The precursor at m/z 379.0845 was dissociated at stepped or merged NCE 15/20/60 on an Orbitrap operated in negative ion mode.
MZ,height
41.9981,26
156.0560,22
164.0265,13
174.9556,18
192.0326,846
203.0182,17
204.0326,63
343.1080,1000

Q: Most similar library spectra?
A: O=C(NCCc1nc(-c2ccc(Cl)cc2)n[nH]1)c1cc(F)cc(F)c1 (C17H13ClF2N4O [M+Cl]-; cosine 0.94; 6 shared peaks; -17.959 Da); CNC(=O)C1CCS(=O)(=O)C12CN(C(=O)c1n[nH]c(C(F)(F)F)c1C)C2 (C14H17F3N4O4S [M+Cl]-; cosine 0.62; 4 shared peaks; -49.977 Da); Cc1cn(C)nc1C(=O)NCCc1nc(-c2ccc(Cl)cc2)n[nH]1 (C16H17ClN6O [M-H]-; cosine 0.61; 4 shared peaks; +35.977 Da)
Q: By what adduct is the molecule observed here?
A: [M+Cl]-
Q: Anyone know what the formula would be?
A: C16H17ClN6O
Q: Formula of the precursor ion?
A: C16H17Cl2N6O-
Q: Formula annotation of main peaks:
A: 343.1080 C16H16ClN6O-; 204.0326 C10H7ClN3-; 192.0326 C9H7ClN3-
Q: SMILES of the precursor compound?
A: Cc1nn(C)cc1C(=O)NCCc1nc(-c2ccc(Cl)cc2)n[nH]1
